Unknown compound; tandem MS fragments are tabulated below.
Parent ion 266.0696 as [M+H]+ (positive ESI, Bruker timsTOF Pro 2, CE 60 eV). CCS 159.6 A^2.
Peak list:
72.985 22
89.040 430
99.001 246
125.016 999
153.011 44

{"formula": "C12H12ClN3O2", "smiles": "Cc1nc(CNC(=O)c2ccc(C)c(Cl)c2)no1"}
